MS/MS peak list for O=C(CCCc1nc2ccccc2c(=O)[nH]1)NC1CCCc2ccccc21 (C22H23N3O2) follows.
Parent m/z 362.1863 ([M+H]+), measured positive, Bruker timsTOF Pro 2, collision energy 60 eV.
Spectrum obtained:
<5%: 120.045	173.072 [C10H9N2O+]
5-30%: 115.055 [C9H7+]	116.062 [C9H8+]	129.070 [C10H9+]
>30%: 91.055 [C7H7+]	131.086 [C10H11+]	187.088 [C11H11N2O+]
Ion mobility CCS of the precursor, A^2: 194.3
